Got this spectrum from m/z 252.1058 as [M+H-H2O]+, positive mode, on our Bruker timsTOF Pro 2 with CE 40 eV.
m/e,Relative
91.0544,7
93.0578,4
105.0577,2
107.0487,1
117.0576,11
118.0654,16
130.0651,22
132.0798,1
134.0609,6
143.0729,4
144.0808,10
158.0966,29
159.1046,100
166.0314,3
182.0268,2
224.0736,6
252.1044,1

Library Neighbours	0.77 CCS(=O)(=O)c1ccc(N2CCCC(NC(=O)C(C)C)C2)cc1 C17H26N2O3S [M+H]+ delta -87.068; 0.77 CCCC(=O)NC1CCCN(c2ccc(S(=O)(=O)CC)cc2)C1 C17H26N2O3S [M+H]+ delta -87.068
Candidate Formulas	C13H19NO3S (+1.9 ppm), C8H14F3N5O2 (-3.2 ppm), C9H18F2N3O2P (-5.1 ppm), C11H16FN5S (-7.3 ppm), C9H19NO8 (-7.4 ppm); 15 CHNOPSFCl formulas within 10 ppm
Formula	C13H19NO3S
Smiles	CCS(=O)(=O)c1ccc(NC2CCCC2O)cc1
